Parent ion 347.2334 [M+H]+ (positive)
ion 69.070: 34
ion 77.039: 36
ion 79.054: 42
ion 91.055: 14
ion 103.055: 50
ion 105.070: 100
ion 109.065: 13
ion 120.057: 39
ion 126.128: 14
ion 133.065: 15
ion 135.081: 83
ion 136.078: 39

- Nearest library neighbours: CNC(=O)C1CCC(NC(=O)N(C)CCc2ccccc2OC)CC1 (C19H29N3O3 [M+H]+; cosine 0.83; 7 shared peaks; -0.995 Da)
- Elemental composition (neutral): C20H30N2O3
- Identify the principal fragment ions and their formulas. 135.081 C9H11O+, 120.057 C8H8O+, 105.070 C8H9+, 103.055 C8H7+, 79.054 C6H7+
- Precursor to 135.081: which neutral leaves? C11H20N2O2
- Canonical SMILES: COc1ccc(C(CC(=O)NC2CCCCCCC2)NC(C)=O)cc1
- Annotated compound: N-cyclooctyl-3-acetamido-3-(4-methoxyphenyl)propanamide
- MS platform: Bruker timsTOF Pro 2
- Which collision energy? 60 eV
- CCS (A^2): 195.2
